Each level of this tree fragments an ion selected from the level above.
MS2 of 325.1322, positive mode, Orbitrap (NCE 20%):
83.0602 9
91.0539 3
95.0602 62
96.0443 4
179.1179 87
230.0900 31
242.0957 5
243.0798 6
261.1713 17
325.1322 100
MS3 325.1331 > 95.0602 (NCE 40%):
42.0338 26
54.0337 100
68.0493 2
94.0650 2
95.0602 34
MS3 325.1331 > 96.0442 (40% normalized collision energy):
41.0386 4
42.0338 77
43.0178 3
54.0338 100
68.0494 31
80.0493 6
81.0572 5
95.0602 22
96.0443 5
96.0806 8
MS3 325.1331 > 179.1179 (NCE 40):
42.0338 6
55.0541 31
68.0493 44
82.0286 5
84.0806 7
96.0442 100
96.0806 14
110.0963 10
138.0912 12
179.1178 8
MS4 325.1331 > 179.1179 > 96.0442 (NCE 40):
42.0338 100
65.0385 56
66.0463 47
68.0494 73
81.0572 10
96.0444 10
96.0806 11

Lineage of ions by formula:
C14H21N4O3S+ -(C9H14N2O3S)-> C5H7N2+
C14H21N4O3S+ -(C9H15N3O2S)-> C5H6NO+
C14H21N4O3S+ -(C4H6N2O2S)-> C10H15N2O+ -(C5H9N)-> C5H6NO+
- What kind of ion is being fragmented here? [M+H]+
- Which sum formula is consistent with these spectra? C14H20N4O3S
- Structure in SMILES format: Cc1cc(CN2CCC(S(=O)(=O)c3nccn3C)CC2)on1
